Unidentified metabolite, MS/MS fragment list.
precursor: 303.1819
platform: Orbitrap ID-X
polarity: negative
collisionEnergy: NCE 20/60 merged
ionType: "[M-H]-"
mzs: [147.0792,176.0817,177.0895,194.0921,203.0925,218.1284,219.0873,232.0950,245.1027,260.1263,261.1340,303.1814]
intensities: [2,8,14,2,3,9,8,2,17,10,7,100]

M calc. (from [M-H]-): 303.1819 + 1.0073 = 304.1892 Da
Candidate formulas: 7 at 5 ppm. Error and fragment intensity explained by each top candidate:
C16H32OS2 -0.9 ppm, 58%
C16H24N4O2 -2.5 ppm, 100%
C9H21FN10O +2.6 ppm, 33%
C9H24N10S -4.7 ppm, 23%
C16H24N4O2 accounts for the largest share of fragment intensity and is selected (-2.5 ppm, RDBE 7).
Explained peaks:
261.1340 C13H17N4O2-, loss of propene (C3H6)
260.1263 C13H16N4O2-, loss of C3H7
245.1027 C12H13N4O2-, loss of C4H10
219.0873 C10H11N4O2-, loss of C6H12
Compound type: Imidazopyrimidines / Purines and purine derivatives
Hence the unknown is CCCn1c(=O)c2[nH]c(C3CCCC3)nc2n(CCC)c1=O, corresponding to C16H24N4O2.
